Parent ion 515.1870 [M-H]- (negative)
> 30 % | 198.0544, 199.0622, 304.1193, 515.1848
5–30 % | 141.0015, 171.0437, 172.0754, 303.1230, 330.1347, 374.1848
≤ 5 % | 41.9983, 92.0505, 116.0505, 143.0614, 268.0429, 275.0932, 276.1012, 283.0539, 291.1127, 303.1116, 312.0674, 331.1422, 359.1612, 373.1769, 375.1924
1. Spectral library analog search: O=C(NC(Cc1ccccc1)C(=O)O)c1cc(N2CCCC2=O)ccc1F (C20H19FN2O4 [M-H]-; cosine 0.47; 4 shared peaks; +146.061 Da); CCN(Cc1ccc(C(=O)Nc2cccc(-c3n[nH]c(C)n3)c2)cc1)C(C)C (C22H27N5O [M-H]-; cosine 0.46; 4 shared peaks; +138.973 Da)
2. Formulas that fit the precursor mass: C27H28N6O3S (-0.2 ppm), C24H26F6N4O2 (-3.3 ppm), C24H34FO9P (+3.5 ppm), C35H29FOS (+3.8 ppm); 201 CHNOPSFCl formulas within 5 ppm
3. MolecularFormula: C27H28N6O3S
4. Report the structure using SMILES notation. c1(C(=O)Nc2cc(-c3cccc(NS(=O)(=O)c4ccccc4)c3)[nH]n2)ccc(N2CCN(C)CC2)cc1
5. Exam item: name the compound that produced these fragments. bpr1j-097
6. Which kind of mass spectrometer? Orbitrap ID-X, MSn scans merged into one pseudo-MS2
7. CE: merged NCE 20/40/60
